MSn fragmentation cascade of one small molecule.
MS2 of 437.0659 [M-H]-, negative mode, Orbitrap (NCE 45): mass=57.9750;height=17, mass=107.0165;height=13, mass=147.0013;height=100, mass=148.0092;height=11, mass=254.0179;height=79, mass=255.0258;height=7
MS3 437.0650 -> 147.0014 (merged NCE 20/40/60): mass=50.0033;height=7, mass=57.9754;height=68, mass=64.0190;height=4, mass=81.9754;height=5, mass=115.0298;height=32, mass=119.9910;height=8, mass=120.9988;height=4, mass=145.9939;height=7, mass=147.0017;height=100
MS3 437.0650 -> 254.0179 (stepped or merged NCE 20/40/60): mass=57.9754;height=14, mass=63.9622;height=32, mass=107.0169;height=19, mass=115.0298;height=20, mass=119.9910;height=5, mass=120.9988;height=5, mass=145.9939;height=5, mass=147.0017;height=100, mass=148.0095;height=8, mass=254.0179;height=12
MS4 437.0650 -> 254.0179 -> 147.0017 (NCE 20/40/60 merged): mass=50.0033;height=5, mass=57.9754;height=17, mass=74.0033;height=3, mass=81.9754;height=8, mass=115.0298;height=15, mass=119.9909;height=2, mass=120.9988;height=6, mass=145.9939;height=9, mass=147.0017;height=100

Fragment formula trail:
C19H21N2O4S3- -(C12H18O4S2)-> C7H3N2S-
C19H21N2O4S3- -(C9H11O2S)-> C10H10N2O2S2- -(C3H7O2S)-> C7H3N2S-
Formula	C19H22N2O4S3
Smiles	CCCS(=O)(=O)c1nc2ccc(NS(=O)(=O)Cc3cc(C)ccc3C)cc2s1
Name	1-(2,5-DIMETHYLPHENYL)-N-[2-(PROPANE-1-SULFONYL)-1,3-BENZOTHIAZOL-6-YL]METHANESULFONAMIDE
